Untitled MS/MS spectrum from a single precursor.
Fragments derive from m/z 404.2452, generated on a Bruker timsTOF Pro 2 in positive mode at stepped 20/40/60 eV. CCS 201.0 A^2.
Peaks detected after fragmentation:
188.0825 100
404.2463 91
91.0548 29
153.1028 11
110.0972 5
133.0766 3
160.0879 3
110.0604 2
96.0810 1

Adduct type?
[M+H]+
Uncharged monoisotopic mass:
403.2372
What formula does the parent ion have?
C24H30N5O+
Which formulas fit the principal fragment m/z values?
188.0825 C10H10N3O+; 153.1028 C8H13N2O+; 110.0972 C7H12N+; 91.0548 C7H7+
Assign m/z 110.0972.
C7H12N+
Product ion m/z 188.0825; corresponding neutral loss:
C14H20N2
Characteristic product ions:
91.0548 = benzyl/tropylium
Elemental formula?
C24H29N5O
RDB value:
13
What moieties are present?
amide; tertiary amine; benzene ring; pyrrolidine; pyrazole; pyrimidine
Which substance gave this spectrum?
2-benzyl-7-{2,5,7-trimethylpyrazolo[1,5-a]pyrimidine-3-carbonyl}-2,7-diazaspiro[4.4]nonane
Structure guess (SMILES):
Cc1cc(C)n2nc(C)c(C(=O)N3CCC4(CCN(Cc5ccccc5)C4)C3)c2n1
